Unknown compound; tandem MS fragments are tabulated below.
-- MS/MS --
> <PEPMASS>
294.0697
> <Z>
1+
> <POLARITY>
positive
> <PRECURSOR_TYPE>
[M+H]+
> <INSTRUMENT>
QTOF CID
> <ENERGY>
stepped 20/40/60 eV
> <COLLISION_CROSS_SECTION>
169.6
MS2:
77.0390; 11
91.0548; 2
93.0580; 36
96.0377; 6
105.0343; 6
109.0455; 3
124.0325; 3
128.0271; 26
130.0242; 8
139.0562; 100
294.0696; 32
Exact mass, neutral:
293.0619
Looking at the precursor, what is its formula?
C15H14ClFNO2+
Identify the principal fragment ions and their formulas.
139.0562 C8H8FO+; 109.0455 C7H6F+; 96.0377 C6H5F+; 77.0390 C6H5+
Note: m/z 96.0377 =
C6H5F+
The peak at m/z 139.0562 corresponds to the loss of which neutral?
C7H6ClNO
Peaks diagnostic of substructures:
109.0455 = fluorobenzyl, 77.0390 = phenyl
Proposed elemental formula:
C15H13ClFNO2
IHD?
9
Substructure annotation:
amide, methoxy, benzene ring, aryl fluoride, aryl chloride
Report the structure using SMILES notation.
COc1ccc(CC(=O)Nc2cccc(Cl)c2)cc1F
